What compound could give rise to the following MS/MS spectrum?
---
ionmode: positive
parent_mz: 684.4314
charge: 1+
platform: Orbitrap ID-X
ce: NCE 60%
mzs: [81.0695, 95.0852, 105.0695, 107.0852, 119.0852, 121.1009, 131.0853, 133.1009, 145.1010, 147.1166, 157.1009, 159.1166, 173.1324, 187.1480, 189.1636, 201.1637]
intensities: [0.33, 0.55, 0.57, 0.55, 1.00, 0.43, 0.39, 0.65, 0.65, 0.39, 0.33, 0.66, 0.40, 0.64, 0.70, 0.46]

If [M+NH4]+ is correct, the neutral compound is 684.4314 - 18.0338 = 666.3976 Da.
Formula: C36H58O11, -0.5 ppm, RDBE 8 (one of 215 candidates at 5 ppm).
Formulas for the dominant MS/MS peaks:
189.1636 C14H21+, loss of C22H41NO11
187.1480 C14H19+, loss of C22H43NO11
159.1166 C12H15+, loss of C24H47NO11
145.1010 C11H13+, loss of C25H49NO11
133.1009 C10H13+, loss of C26H49NO11
119.0852 C9H11+, loss of C27H51NO11
107.0852 C8H11+, loss of C28H51NO11
105.0695 C8H9+, loss of C28H53NO11
95.0852 C7H11+, loss of C29H51NO11
Can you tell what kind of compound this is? Lipids and lipid-like molecules > Prenol lipids > Terpene glycosides
Reported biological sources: Planchonella obovata, Madhuca longifolia
Record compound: 3-(Hexopyranosyloxy)-2,6,23-trihydroxyolean-12-en-28-oic acid [C36H58O11] CC1(C)CCC2(C(=O)O)CCC3(C)C(=CCC4C5(C)CC(O)C(OC6OC(CO)C(O)C(O)C6O)C(C)(CO)C5C(O)CC43C)C2C1
